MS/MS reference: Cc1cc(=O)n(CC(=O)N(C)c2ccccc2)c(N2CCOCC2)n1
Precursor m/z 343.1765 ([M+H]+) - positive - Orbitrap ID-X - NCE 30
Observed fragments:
{"ions": [[91.0541, 8, "C7H7+"], [120.0806, 25, "C8H10N+"], [148.0755, 41, "C9H10NO+"], [178.0975, 49, "C9H12N3O+"], [196.1080, 46, "C9H14N3O2+"], [208.1080, 45, "C10H14N3O2+"], [236.1030, 100, "C11H14N3O3+"], [343.1763, 65, "C18H23N4O3+"]]}
